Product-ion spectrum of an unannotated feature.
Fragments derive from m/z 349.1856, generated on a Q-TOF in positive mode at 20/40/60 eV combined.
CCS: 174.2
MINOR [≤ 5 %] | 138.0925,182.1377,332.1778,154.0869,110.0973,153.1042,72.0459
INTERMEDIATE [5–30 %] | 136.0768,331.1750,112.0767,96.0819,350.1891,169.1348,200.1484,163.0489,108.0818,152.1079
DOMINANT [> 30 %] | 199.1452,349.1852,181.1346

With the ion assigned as [M+H]+, the free molecule has mass 349.1856 - 1.0073 = 348.1783.
Elemental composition C15H23F3N4O2 (+2.9 ppm, RDBE 5), picked from 43 formulas within 10 ppm.
My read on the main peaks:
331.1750 C15H22F3N4O+, loss of water (H2O)
199.1452 C10H19N2O2+, loss of C5H5F3N2
169.1348 C9H17N2O+, loss of C6H7F3N2O
112.0767 C6H10NO+, loss of C9H14F3N3O
96.0819 C6H10N+, loss of C9H14F3N3O2
Fragment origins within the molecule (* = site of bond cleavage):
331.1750 *C1(CC(=O)N(C)C)CCCN(Cc2nccn2CC(F)(F)F)C1
199.1452 *CN1CCCC(O)(CC(=O)N(C)C)C1
169.1348 *N1CCCC(*)(CC(=O)N(C)C)C1
This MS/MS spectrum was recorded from FC(F)(F)Cn1ccnc1CN1CCCC(O)(CC(=O)N(C)C)C1, which has the formula C15H23F3N4O2.
